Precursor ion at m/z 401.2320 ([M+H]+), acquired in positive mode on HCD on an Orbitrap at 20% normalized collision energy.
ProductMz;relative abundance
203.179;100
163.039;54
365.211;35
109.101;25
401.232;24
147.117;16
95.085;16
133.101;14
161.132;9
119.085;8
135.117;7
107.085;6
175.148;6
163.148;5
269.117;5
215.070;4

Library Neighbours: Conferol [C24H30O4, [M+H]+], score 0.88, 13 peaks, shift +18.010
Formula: C24H32O5
Class: Coumarins and derivatives
Np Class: Shikimates and Phenylpropanoids > Coumarins > Simple coumarins
Smiles: CC1(O)CCC2C(C)(C)C(O)CCC2(C)C1COc1ccc2ccc(=O)oc2c1
Name: 7-[(2,6-dihydroxy-2,5,5,8a-tetramethyl-3,4,4a,6,7,8-hexahydro-1H-naphthalen-1-yl)methoxy]chromen-2-one
Main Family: Apiaceae
